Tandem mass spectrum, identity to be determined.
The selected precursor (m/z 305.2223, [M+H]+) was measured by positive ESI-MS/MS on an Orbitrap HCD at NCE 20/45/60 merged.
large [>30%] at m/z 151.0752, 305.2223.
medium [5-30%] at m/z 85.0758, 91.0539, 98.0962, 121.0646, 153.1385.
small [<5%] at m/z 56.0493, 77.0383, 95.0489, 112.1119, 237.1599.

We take [M+H]+, so the intact neutral weighs 305.2223 - 1.0073 = 304.2150 Da.
5 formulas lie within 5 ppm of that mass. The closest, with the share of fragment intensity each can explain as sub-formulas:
C18H28N2O2 -0.2 ppm, 100%
C11H28N8S -2.4 ppm, 24%
C13H29ClN6 +2.6 ppm, 21%
C11H25FN8O +4.9 ppm, 23%
Unlike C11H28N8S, C18H28N2O2 can explain m/z 121.0646, namely as C8H9O+.
The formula C18H28N2O2 best accounts for the observed fragments, at -0.2 ppm and RDBE 6.
Which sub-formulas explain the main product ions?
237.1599 C13H21N2O2+, loss of C5H8
153.1385 C9H17N2+, loss of C9H12O2
151.0752 C9H11O2+, loss of C9H18N2
121.0646 C8H9O+, loss of C10H20N2O
98.0962 C6H12N+, loss of C12H17NO2
95.0489 C6H7O+, loss of C12H22N2O
91.0539 C7H7+, loss of C11H22N2O2; benzyl/tropylium
85.0758 C4H9N2+, loss of C14H20O2
56.0493 C3H6N+, loss of C15H23NO2
Fragment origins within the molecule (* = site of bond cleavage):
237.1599 *N1CCN(Cc2cc(OC)cc(OC)c2)CC1
153.1385 *N1CCN(C2CCCC2)CC1
151.0752 *Cc1cc(OC)cc(OC)c1
85.0758 *N1CCN(*)CC1
This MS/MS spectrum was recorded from COc1cc(CN2CCN(C3CCCC3)CC2)cc(OC)c1, which has the formula C18H28N2O2.
